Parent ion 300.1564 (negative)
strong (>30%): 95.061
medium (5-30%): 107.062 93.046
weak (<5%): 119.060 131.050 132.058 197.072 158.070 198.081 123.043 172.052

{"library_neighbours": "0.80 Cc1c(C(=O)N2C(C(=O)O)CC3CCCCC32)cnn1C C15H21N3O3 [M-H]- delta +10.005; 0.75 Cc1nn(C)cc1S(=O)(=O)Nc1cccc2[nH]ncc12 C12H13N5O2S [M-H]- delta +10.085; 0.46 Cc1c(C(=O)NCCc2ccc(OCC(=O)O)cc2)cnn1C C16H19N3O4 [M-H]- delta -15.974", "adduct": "[M-H]-", "neutral_mass": "301.1651", "candidate_formulas": "C19H21F2N (-1.8 ppm), C14H19N7O (-4.8 ppm), C9H19N9O3 (+8.6 ppm), C16H25ClFNO (+9.3 ppm); 21 CHNOPSFCl formulas within 10 ppm", "formula": "C14H19N7O", "smiles": "C(NC(=O)C1CCc2cncn2C1)c1nnnn1CC1CC1", "instrument": "Bruker timsTOF Pro 2", "collision_energy": "60 eV", "ccs": "172.7"}
